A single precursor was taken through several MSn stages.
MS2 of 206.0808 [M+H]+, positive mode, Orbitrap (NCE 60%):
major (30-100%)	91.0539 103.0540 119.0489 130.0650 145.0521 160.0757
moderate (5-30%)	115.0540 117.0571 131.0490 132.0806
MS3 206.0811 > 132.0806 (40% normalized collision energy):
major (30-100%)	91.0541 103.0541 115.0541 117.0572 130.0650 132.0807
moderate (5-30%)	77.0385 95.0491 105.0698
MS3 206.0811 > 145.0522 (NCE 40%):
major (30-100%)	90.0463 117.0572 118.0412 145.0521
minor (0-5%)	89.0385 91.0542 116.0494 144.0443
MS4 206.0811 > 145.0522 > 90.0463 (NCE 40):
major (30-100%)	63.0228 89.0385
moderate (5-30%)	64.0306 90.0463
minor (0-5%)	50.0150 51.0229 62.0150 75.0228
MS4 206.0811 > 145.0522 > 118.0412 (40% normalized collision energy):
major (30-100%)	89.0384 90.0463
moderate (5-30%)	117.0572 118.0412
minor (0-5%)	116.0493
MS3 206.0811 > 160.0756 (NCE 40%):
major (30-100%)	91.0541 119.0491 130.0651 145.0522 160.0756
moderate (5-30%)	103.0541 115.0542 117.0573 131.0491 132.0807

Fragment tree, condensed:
C11H12NO3+ -(C2H2O3)-> C9H10N+
C11H12NO3+ -(C2H5O2)-> C9H7NO+ -(C2HNO)-> C7H6+
C11H12NO3+ -(C2H5O2)-> C9H7NO+ -(CHN)-> C8H6O+
C11H12NO3+ -(CH2O2)-> C10H10NO+
formula	C11H11NO3
smiles	c1cccc2c1CCN(CC(=O)O)C2=O
